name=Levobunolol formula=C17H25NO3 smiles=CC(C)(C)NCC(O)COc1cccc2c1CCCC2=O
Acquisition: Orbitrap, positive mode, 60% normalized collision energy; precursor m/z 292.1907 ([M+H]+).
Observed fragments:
STRONG (>30%): 56.0492, 57.0696, 74.0596, 91.0538, 145.0643, 147.0800. MEDIUM (5-30%): 107.0487, 117.0695.
